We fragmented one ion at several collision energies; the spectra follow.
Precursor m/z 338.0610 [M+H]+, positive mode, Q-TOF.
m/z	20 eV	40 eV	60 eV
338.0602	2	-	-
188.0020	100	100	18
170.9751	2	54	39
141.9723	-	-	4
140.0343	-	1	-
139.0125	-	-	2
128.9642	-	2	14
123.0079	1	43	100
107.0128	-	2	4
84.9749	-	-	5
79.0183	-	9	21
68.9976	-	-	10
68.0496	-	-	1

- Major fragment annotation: 128.9642 C4HO3S+; 79.0183 C5H3O+
- MolecularFormula: C14H12FN3O4S
- Write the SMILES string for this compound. Cc1cc(-c2noc(-c3cc(S(N)(=O)=O)c(C)o3)n2)ccc1F
